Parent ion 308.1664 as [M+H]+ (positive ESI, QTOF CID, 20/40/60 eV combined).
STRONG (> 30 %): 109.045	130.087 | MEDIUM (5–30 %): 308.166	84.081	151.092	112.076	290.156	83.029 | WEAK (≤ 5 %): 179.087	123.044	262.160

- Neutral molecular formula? C17H22FNO3
- Resolved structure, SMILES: CC(CCc1ccccc1F)C(=O)N1CCCC(C(=O)O)C1
